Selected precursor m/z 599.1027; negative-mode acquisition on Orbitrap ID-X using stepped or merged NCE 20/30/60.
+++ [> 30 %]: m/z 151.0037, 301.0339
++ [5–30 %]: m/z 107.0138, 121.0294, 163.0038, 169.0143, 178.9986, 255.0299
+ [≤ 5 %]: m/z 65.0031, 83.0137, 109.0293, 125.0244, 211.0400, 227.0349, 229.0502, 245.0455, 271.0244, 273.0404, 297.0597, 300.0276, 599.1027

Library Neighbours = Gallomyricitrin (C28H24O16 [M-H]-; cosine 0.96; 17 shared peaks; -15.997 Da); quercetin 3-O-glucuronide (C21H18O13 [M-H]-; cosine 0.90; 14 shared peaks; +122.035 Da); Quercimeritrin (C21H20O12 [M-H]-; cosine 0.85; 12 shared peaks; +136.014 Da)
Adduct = [M-H]-
Candidate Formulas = C28H24O15 (-2.6 ppm), C29H16N10O4S (+3.8 ppm), C21H21F5N4O11 (-4.5 ppm); 523 CHNOPSFCl formulas within 5 ppm
Formula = C28H24O15
Fragments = 301.0339 C15H9O7-; 178.9986 C8H3O5-; 151.0037 C7H3O4-
Diagnostic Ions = 169.0143 = gallate, 151.0037 = flavonoid A-ring RDA ion (1,3A-)
Np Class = Shikimates and Phenylpropanoids / Flavonoids / Flavonols
Smiles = CC1OC(Oc2c(-c3ccc(O)c(O)c3)oc3cc(O)cc(O)c3c2=O)C(OC(=O)c2cc(O)c(O)c(O)c2)C(O)C1O
Name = 2''-O-Galloylquercitrin
Main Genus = Persicaria
